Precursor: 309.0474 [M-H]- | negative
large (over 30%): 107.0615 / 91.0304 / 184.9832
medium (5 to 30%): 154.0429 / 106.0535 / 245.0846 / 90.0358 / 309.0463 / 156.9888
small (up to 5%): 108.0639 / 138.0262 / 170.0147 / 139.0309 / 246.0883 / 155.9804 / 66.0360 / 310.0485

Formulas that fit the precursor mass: C10H18Cl2F2O4 (-1.1 ppm), C14H15ClN2O2S (+1.3 ppm), C11H16ClFN2O3S (-2.4 ppm); 82 CHNOPSFCl formulas within 10 ppm
What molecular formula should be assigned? C14H15ClN2O2S
Top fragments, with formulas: 184.9832 C8H6ClOS-, 107.0615 C6H7N2-, 91.0304 C5H3N2-
Any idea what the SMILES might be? Cc1cccc(NS(=O)(=O)c2cc(C)c(Cl)cc2C)n1
Can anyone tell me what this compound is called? 4-chloro-2,5-dimethyl-N-(6-methylpyridin-2-yl)benzene-1-sulfonamide
MS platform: Bruker timsTOF Pro 2
Which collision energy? 40 eV
CCS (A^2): 167.5
